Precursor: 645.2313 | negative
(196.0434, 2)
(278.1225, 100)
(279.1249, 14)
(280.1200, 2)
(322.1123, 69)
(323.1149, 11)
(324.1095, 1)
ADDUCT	[2M-H]-
FORMULA	C16H21NO4S
FRAGMENTS	322.1123 C16H20NO4S-; 278.1225 C15H20NO2S-
RDBE	7
SMILES	O=C(O)CC1CCCCN1S(=O)(=O)c1ccc2c(c1)CCC2
INSTRUMENT	Bruker timsTOF Pro 2
COLLISION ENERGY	stepped 20/40/60 eV
CCS	238.2
